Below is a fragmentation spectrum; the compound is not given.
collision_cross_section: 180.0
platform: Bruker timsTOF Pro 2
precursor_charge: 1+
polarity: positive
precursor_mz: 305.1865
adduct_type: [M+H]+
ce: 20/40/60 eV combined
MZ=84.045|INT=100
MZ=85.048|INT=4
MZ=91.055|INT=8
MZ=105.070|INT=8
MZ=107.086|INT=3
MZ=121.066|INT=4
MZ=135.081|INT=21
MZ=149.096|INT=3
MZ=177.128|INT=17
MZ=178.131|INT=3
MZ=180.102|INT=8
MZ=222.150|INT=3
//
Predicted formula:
C17H24N2O3
Identify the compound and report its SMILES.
Cc1ccc(C(C)C)c(OC(C)C(=O)NC2CNC(=O)C2)c1
Name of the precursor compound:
2-[5-methyl-2-(propan-2-yl)phenoxy]-N-(5-oxopyrrolidin-3-yl)propanamide
